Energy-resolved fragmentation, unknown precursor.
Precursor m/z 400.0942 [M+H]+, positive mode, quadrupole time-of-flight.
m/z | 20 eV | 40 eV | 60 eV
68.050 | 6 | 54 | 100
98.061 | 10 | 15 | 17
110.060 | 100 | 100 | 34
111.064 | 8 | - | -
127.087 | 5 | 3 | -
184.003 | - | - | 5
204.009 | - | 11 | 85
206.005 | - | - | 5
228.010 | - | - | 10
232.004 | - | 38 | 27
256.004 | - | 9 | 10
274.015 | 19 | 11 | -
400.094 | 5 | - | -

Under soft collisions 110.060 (C6H8NO+) leads; under hard collisions 68.050 (C4H6N+) leads.
Elemental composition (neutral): C17H16F3N3O3S. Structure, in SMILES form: Cc1noc(C)c1CNC(=O)CC1Sc2ccc(C(F)(F)F)cc2NC1=O.
